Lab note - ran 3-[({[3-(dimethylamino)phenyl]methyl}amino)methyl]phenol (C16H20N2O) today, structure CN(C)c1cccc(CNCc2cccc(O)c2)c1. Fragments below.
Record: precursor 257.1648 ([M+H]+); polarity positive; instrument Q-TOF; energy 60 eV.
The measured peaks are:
65.0393 6 C5H5+
77.0393 30 C6H5+
79.0548 6 C6H7+
89.0394 4 C7H5+
90.0470 5 C7H6+
91.0548 100 C7H7+
93.0702 5 C7H9+
94.0661 11 C6H8N+
106.0658 7 C7H8N+
107.0500 6 C7H7O+
117.0581 4 C8H7N+
118.0656 51 C8H8N+
120.0811 28 C8H10N+
132.0813 4 C9H10N+
133.0891 12 C9H11N+
134.0960 9 C9H12N+
